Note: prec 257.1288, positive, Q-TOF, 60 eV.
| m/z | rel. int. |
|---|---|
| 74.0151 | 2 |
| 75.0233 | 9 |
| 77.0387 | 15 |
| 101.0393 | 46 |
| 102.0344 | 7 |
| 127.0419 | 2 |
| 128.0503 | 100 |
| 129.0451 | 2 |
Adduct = [M+H]+
Formula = C15H16N2O2
Smiles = CC1COCCN1C(=O)c1nccc2ccccc12
